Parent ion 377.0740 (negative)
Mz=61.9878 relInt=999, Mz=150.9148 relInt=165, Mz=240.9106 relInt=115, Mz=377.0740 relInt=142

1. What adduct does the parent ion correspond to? [M+Cl]-
2. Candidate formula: C15H19FN2O4S
3. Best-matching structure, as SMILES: C1CN(C(=O)CNC(C)=O)CCS(=O)(=O)C1c1ccccc1F
4. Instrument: Orbitrap ID-X
5. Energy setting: stepped or merged NCE 15/20/60
